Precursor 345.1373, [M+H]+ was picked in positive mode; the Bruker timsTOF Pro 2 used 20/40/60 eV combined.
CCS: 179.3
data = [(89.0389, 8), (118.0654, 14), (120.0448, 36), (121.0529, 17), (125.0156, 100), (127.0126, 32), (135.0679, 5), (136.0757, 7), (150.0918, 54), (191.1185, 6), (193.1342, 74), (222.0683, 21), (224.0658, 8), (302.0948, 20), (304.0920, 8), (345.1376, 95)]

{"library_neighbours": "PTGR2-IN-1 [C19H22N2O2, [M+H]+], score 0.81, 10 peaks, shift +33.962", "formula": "C19H21ClN2O2", "fragments": "222.0683 C12H13ClNO+; 193.1342 C11H17N2O+; 150.0918 C9H12NO+; 125.0156 C7H6Cl+; 120.0448 C7H6NO+", "diagnostic_ions": "125.0156 = chlorobenzyl", "groups": "amide; methoxy; aniline nitrogen; benzene ring; piperazine; aryl chloride", "smiles": "c1cccc(CC(=O)N2CCN(c3ccccc3OC)CC2)c1Cl", "name": "2-(2-chlorophenyl)-1-[4-(2-methoxyphenyl)piperazin-1-yl]ethan-1-one"}
